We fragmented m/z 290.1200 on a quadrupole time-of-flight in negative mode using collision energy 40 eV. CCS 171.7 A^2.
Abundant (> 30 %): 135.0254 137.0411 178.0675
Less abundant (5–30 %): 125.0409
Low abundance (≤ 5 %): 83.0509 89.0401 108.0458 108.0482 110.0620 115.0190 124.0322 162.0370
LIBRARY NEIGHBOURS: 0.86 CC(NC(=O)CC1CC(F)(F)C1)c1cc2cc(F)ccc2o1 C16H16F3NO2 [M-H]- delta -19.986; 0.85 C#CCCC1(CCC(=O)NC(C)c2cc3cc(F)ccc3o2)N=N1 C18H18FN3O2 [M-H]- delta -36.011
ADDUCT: [M-H]-
FORMULA: C16H18FNO3
FRAGMENTS: 178.0675 C10H9FNO-, 137.0411 C8H6FO-, 135.0254 C8H4FO-
SMILES: CC(NC(=O)C1CC(C)(O)C1)c1cc2cc(F)ccc2o1
